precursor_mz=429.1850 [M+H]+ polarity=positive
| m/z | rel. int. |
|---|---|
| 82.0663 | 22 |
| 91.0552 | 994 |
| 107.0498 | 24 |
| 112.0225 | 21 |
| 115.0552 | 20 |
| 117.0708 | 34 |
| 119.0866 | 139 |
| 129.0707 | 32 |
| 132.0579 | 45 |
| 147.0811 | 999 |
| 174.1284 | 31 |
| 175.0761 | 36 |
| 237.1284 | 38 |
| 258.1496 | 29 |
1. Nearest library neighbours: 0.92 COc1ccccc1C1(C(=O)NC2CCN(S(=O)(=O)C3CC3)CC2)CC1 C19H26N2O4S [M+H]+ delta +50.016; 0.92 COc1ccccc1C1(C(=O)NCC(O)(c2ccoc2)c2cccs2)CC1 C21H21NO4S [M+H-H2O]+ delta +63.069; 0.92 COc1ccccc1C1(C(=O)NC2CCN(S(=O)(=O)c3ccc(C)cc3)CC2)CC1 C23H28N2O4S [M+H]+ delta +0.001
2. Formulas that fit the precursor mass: C23H28N2O4S (+1.7 ppm), C19H32F3O3PS (+3.6 ppm), C23H25FN2O5 (+6.9 ppm), C20H38Cl2OS2 (+8.4 ppm); 167 CHNOPSFCl formulas within 10 ppm
3. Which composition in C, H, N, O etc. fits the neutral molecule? C23H28N2O4S
4. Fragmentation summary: 175.0761 C11H11O2+, 174.1284 C12H16N+, 147.0811 C10H11O+, 132.0579 C9H8O+, 129.0707 C10H9+, 119.0866 C9H11+, 117.0708 C9H9+, 91.0552 C7H7+
5. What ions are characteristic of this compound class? 91.0552 = benzyl/tropylium
6. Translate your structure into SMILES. COc1ccccc1C1(C(=O)NC2CCN(S(=O)(=O)Cc3ccccc3)CC2)CC1
7. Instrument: Bruker timsTOF Pro 2
8. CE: 40 eV
9. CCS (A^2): 200.1
